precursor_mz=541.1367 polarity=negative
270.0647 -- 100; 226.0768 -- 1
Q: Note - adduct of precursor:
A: [2M-H]-
Q: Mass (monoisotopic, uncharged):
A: 271.0724
Q: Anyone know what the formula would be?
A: C11H14ClN3O3
Q: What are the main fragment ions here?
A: 270.0647 C11H13ClN3O3-
Q: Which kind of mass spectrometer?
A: Bruker timsTOF Pro 2
Q: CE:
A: 20 eV
Q: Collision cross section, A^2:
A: 218.4
